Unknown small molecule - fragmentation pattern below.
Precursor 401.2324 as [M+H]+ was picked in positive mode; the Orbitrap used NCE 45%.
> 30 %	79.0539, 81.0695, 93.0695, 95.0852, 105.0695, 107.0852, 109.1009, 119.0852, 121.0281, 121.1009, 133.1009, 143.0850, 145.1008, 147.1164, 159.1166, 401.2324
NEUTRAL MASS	400.2250
FORMULA	C24H32O5
CLASS	Lipids and lipid-like molecules > Steroids and steroid derivatives
SMILES	C1(O)C(c2ccc(=O)oc2)C2(C)CCC3C(CCC4CC(O)CCC43C)C23OC13
NAME	Desacetylcinobufagin
MAIN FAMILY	Bufonidae
